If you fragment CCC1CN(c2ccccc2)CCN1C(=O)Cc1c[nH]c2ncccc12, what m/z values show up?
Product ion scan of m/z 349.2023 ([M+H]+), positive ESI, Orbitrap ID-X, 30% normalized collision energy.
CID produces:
| mass | Abundance |
| :--- | :--- |
| 131.0602 | 62 |
| 148.1119 | 4 |
| 159.0551 | 6 |
| 161.0708 | 6 |
| 188.1307 | 3 |
| 189.1386 | 7 |
| 191.1542 | 100 |
| 202.0974 | 5 |
| 349.2021 | 16 |
